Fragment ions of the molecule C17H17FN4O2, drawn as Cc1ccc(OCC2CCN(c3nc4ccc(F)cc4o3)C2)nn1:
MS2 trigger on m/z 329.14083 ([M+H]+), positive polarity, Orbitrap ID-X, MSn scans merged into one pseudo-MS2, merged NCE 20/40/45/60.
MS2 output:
[55.05415, 62] C4H7+
[57.01343, 51]
[67.05408, 69] C5H7+
[75.02283, 47]
[83.02902, 303]
[108.02426, 59] C6H3FN+
[109.03215, 99] C6H4FN+
[111.02394, 63]
[111.05517, 104] C5H7N2O+
[113.03957, 59]
[123.03514, 76] C6H4FN2+
[137.02702, 229] C7H4FNO+
[138.03486, 56] C7H5FNO+
[149.10733, 46] C9H13N2+
[151.04265, 60]
[165.04577, 1000] C8H6FN2O+
[191.06139, 314] C10H8FN2O+
[217.07733, 37] C12H10FN2O+
[219.09283, 669] C12H12FN2O+
[329.14078, 963] C17H18FN4O2+
